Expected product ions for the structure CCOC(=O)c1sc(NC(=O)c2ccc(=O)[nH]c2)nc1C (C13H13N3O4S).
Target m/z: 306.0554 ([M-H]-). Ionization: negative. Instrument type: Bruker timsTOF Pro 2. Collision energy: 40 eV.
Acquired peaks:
**Big peaks, over 30%** 119.0257 [C6H3N2O-] / 162.0313
**Mid-size peaks, 5 to 30%** 94.0309 [C5H4NO-] / 111.0029 [C4H3N2S-] / 138.9980 [C5H3N2OS-]
**Small peaks, up to 5%** 113.0181 [C4H5N2S-] / 185.0387 [C7H9N2O2S-] / 234.0333 / 263.0514
CCS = 173.7
